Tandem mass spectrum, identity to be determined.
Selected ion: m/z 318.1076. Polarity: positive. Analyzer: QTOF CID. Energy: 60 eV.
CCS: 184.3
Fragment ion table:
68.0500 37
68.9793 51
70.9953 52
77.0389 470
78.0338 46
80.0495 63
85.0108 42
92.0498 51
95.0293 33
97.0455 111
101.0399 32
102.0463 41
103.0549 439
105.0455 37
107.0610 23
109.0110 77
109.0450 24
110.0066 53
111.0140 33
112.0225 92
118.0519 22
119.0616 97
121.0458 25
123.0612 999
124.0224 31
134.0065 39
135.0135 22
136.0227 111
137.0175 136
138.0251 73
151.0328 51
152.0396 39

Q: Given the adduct [M+H]+, what is the neutral mass? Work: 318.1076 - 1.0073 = 317.1003 Da.
Mass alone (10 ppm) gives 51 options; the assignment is C16H16FN3OS, error +1.6 ppm, RDBE 10.
Fragment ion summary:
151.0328 C7H7N2S+, loss of C9H10FNO
138.0251 C6H6N2S+, loss of C10H11FNO
123.0612 C8H8F+, loss of C8H9N3OS
97.0455 C6H6F+, loss of C10H11N3OS
77.0389 C6H5+, loss of C10H12FN3OS; phenyl
Possible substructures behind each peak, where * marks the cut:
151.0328 *c1cc2c(C)nn(C)c2s1
123.0612 *Cc1ccc(C)c(F)c1
97.0455 *c1ccc(*)c(F)c1
Conclusion: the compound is Cc1ccc(CNC(=O)c2cc3c(C)nn(C)c3s2)cc1F, formula C16H16FN3OS.
